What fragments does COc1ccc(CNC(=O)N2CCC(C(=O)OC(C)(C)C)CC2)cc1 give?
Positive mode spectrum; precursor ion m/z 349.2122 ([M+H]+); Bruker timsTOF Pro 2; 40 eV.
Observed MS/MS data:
77.040, 0.03; 84.082, 0.11; 110.061, 0.07; 112.076, 0.16; 121.065, 1.00
128.071, 0.14; 130.087, 0.16; 138.056, 0.02; 156.066, 0.40
CCS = 191.1
